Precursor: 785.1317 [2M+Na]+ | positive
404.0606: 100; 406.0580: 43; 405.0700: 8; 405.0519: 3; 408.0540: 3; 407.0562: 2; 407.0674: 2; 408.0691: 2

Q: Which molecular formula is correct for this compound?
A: C17H17ClFN3O2S
Q: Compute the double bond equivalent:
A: 10
Q: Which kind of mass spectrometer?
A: Bruker timsTOF Pro 2
Q: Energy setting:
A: 40 eV
Q: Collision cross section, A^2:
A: 276.5
